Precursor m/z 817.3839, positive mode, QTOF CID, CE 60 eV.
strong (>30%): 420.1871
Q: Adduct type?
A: [2M+Na]+
Q: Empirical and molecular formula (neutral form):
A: C20H26F3N3O2
Q: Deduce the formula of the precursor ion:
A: C40H52F6N6NaO4+
